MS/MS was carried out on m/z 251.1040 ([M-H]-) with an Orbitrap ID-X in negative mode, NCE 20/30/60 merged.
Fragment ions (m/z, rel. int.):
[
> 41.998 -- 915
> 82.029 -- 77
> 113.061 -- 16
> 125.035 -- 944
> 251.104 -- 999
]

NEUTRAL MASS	252.1110
FORMULA	C12H16N2O4
FRAGMENTS	125.035 C5H5N2O2-, 82.029 C4H4NO-, 41.998 CNO-
SMILES	C(CNC(=O)c1ocnc1C)(CC1CC1)C(=O)O
